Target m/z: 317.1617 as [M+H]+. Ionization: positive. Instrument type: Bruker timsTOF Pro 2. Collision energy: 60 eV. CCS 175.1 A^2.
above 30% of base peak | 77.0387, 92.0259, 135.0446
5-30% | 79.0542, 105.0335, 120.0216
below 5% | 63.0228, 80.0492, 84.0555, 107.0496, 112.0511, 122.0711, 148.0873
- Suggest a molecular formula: C16H20N4O3
- Canonical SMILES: COc1ccccc1C(=O)NCC1CCC(c2nc(C)n[nH]2)O1
